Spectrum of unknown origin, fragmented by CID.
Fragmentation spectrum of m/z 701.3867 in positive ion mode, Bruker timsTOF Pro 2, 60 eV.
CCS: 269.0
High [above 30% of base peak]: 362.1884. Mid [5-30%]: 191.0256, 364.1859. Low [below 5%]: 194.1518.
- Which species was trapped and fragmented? [2M+Na]+
- What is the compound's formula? C17H29N3O2S
- Structural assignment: CCc1nc(CNC(=O)NCC2CCCOC2C(C)(C)C)cs1
